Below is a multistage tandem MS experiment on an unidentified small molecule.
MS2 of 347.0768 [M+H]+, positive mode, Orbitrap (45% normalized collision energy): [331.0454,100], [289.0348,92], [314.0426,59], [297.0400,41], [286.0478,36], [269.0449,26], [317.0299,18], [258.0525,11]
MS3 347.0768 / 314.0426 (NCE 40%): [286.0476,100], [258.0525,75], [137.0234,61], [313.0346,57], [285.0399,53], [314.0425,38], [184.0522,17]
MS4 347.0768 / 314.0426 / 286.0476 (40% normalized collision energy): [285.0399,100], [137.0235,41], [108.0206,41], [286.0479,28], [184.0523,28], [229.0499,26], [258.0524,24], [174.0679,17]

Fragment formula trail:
C17H15O8+, minus CH5O gives C16H10O7+, minus CO gives C15H10O6+
- Molecular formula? C17H14O8
- Identify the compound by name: Axillarin
- What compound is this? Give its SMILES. COc1c(O)cc2oc(-c3ccc(O)c(O)c3)c(OC)c(=O)c2c1O
- Primary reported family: Asteraceae
